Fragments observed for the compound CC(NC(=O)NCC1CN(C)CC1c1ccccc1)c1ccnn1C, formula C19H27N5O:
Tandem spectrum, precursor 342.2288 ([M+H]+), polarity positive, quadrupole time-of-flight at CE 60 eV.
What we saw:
67.0423 5 "C4H5N+", 68.0501 5 "C4H6N+", 82.0659 13 "C5H8N+", 83.0616 13 "C4H7N2+", 83.0738 5 "C5H9N+", 91.0545 52 "C7H7+", 109.0765 100 "C6H9N2+", 115.0546 9 "C9H7+", 116.0621 9 "C9H8+", 117.0706 9 "C9H9+", 128.0627 8 "C10H8+", 129.0705 10 "C10H9+", 131.0863 42 "C10H11+", 141.0703 6 "C11H9+", 152.0820 6 "C7H10N3O+", 157.0892 5 "C11H11N+", 172.1135 6 "C12H14N+", 174.1288 10 "C12H16N+"
